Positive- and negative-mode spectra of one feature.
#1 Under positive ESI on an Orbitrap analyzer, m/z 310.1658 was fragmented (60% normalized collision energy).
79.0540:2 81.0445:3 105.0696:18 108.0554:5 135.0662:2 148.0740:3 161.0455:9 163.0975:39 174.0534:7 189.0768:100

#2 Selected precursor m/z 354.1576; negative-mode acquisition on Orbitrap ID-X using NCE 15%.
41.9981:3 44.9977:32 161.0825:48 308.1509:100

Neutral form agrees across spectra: 309.1585 from 310.1658 as [M+H]+; 309.1594 from 354.1576 as [M+HCOO]-.
{"formula": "C17H19N5O", "fragments": "from the [M+HCOO]- precursor, 308.1509 C17H18N5O-, 161.0825 C8H9N4-, 41.9981 CNO-", "smiles": "CCc1nc2c(NC(=O)NCCc3ccccc3)cccn2n1", "name": "3-{2-ETHYL-[1,2,4]TRIAZOLO[1,5-A]PYRIDIN-8-YL}-1-(2-PHENYLETHYL)UREA"}
